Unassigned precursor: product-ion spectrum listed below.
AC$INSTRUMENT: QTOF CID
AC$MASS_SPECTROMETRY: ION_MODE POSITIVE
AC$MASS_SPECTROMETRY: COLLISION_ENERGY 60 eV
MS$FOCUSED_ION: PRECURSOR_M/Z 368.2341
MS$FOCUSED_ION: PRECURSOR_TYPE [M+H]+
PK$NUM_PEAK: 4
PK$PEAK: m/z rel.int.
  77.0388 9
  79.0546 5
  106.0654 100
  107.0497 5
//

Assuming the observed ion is [M+H]+, M is 368.2341 - 1.0073 = 367.2268 Da.
The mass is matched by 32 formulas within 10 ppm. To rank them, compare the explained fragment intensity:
C15H29N9S +0.4 ppm, 100%
C22H29N3O2 +2.3 ppm, 100%
C17H30ClN7 +4.6 ppm, 100%
C18H25N9 +9.6 ppm, 100%
Tie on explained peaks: C22H29N3O2 vs C18H25N9. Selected C22H29N3O2 at +2.3 ppm, RDBE 10.
How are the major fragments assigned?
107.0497 C7H7O+, loss of C15H23N3O
106.0654 C7H8N+, loss of C15H22N2O2
79.0546 C6H7+, loss of C16H23N3O2
77.0388 C6H5+, loss of C16H25N3O2; phenyl
Portions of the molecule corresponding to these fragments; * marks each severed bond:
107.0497 *COc1ccccc1
106.0654 *Cc1ccc(N*)cc1
79.0546 *c1ccccc1
77.0388 *c1ccccc1
Formula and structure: C22H29N3O2; CCN1CCN(Cc2ccc(NC(=O)CCOc3ccccc3)cc2)CC1
